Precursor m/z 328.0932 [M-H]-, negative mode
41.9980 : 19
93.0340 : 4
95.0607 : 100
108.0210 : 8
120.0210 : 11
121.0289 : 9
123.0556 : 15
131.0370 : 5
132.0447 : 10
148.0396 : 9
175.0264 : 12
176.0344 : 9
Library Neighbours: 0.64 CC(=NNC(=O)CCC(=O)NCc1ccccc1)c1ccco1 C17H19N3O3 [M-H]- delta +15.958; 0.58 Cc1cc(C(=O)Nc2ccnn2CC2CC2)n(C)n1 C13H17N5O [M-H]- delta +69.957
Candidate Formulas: C11H16ClN7O3 (+0.5 ppm), C14H17F2N3O2S (-1.5 ppm), C16H15N3O5 (-2.1 ppm), C22H13F2N (-3.4 ppm); 26 CHNOPSFCl formulas within 5 ppm
Formula: C16H15N3O5
Precursor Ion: C16H14N3O5-
Smiles: CC(=NNC(=O)CNC(=O)c1ccc2c(c1)OCO2)c1ccco1
Instrument: Orbitrap ID-X
Collision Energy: NCE 60%
